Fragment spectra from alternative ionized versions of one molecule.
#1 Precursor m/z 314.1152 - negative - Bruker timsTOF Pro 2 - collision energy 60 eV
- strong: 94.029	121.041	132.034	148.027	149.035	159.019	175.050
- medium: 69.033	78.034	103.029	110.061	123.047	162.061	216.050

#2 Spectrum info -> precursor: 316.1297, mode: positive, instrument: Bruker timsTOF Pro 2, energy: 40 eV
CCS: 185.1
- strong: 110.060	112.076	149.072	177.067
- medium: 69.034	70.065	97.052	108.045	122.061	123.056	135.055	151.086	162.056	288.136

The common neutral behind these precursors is 315.1225 from 314.1152 as [M-H]-, 315.1224 from 316.1297 as [M+H]+.
formula	C16H17N3O4
fragments	from the [M-H]- precursor, 149.035 C7H5N2O2-; 148.027 C7H4N2O2-; 132.034 C7H4N2O-; 121.041 C6H5N2O-; 94.029 C5H4NO-
smiles	Cc1noc(C)c1CC(=O)Nc1ccc2c(c1)NC(=O)C(C)O2
